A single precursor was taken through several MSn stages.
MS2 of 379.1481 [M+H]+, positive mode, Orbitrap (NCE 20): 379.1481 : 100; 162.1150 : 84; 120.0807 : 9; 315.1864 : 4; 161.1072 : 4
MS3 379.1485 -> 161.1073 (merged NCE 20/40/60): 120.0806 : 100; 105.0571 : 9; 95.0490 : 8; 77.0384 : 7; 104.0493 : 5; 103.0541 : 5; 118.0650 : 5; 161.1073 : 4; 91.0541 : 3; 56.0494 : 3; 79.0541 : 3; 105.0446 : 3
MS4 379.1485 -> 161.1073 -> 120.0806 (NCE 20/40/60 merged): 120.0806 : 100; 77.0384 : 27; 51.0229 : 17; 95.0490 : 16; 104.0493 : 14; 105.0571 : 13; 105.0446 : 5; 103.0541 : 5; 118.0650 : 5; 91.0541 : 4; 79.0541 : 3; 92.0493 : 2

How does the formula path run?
C19H24FN2O3S+ -(C9H11FO3S)-> C10H13N2+ -(C2H3N)-> C8H10N+
formula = C19H23FN2O3S
smiles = O=S(=O)(CCCOc1ccc(F)cc1)N1CCN(c2ccccc2)CC1
